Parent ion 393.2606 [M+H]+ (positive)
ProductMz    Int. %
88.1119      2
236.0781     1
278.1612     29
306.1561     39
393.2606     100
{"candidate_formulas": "C19H32N6O3 (-0.7 ppm), C24H34F2O2 (+1.6 ppm), C16H33FN6O4 (-3.6 ppm), C24H37FOS (-4.1 ppm); 18 CHNOPSFCl formulas within 5 ppm", "formula": "C19H32N6O3", "rdbe": "7", "class": "Purines and purine derivatives", "groups": "amide; imidazole; pyrimidine", "smiles": "CC(C)CCNC(=O)Cn1c(NCCC(C)C)nc2c1c(=O)n(C)c(=O)n2C", "instrument": "Orbitrap ID-X", "collision_energy": "NCE 20%"}
